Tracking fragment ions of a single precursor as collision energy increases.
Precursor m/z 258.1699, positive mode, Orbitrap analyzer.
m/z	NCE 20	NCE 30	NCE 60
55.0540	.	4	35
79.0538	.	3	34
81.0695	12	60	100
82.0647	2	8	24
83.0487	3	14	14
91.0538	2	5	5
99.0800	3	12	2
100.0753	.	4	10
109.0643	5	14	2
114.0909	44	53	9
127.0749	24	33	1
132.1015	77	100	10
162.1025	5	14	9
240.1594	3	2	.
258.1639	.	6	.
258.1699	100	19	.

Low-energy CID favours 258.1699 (C13H24NO4+), whereas high-energy CID favours 81.0695 (C6H9+).
ADDUCT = [M+H]+
FRAGMENTS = 132.1015 C6H14NO2+, 127.0749 C7H11O2+, 114.0909 C6H12NO+, 109.0643 C7H9O+, 99.0800 C6H11O+, 83.0487 C5H7O+, 82.0647 C5H8N+, 81.0695 C6H9+
FORMULA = C13H23NO4
SMILES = O(C)C1CC(CO)N(C(=O)C2CCCOCC2)C1
